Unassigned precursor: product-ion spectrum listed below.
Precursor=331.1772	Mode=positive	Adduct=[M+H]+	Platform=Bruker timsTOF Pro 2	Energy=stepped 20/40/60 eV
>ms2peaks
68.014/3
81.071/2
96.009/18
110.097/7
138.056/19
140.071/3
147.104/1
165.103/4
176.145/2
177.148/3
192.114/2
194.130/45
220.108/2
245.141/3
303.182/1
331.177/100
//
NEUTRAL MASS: 330.1692
PRECURSOR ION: C17H23N4O3+
FRAGMENTS: 245.141 C13H17N4O+, 194.130 C10H16N3O+, 165.103 C9H13N2O+, 140.071 C7H10NO2+, 138.056 C7H8NO2+, 110.097 C7H12N+, 96.009 C4H2NO2+, 68.014 C3H2NO+
FORMULA: C17H22N4O3
RDBE: 9
GROUPS: amide, pyrrolidine
SMILES: Cc1noc(C23CCCC2CN(C(=O)c2conc2C(C)C)C3)n1
